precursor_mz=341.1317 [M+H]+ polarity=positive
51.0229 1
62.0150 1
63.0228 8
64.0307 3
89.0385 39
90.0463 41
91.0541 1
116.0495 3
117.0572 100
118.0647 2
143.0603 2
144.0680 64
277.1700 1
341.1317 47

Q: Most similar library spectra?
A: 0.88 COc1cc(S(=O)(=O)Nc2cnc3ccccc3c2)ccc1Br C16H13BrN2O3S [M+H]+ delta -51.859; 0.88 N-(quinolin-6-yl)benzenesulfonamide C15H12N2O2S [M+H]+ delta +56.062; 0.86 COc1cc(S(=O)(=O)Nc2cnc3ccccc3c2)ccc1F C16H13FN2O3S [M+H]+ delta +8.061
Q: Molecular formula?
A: C19H20N2O2S
Q: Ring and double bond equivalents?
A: 11
Q: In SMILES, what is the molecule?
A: c1ccc2cc(NS(=O)(=O)c3c(C)c(C)cc(C)c3C)cnc2c1
Q: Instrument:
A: Orbitrap ID-X, MSn scans merged into one pseudo-MS2
Q: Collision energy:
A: merged NCE 20/40/45/60
